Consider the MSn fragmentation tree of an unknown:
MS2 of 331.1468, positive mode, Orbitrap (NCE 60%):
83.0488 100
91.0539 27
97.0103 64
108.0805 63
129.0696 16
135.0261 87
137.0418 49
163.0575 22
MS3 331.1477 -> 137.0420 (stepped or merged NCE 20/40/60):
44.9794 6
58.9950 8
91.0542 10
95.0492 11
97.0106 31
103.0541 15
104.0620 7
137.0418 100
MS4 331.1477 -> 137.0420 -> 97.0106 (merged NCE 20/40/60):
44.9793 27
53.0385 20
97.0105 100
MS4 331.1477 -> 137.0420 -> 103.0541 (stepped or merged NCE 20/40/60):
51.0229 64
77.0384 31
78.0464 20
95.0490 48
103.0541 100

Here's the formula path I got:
C18H23N2O2S+ -(C10H14N2O2)-> C8H9S+ -(C3H4)-> C5H5S+
C18H23N2O2S+ -(C10H14N2O2)-> C8H9S+ -(H2S)-> C8H7+
{"adduct": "[M+H]+", "formula": "C18H22N2O2S", "smiles": "Cc1ccccc1NC(=O)NCC1(c2cccs2)CCOCC1"}
